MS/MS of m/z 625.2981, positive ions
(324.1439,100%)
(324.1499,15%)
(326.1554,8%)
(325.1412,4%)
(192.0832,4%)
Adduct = [2M+Na]+
Formula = C15H19N5O2
Fragments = 324.1439 C15H19N5NaO2+
Instrument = Bruker timsTOF Pro 2
Collision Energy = 20/40 eV combined
